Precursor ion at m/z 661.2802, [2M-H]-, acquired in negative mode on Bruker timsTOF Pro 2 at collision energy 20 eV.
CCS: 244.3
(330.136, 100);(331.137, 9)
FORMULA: C19H17N5O
